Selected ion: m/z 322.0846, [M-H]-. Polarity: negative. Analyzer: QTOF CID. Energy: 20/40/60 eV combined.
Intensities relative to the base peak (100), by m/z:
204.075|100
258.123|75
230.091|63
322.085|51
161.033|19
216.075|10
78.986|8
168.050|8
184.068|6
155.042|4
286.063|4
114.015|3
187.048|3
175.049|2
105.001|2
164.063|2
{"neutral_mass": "323.0915", "fragments": "258.123 C12H15F3N3-; 230.091 C10H11F3N3-; 216.075 C9H9F3N3-; 204.075 C8H9F3N3-; 184.068 C8H8F2N3-; 161.033 C6H4F3N2-; 155.042 C7H5F2N2-; 78.986 CH3O2S-", "neutral_losses": "O2S (sulfur dioxide) to 258.123", "formula": "C12H16F3N3O2S", "smiles": "O=S1(=O)CCN(CCNc2ccc(C(F)(F)F)cn2)CC1"}
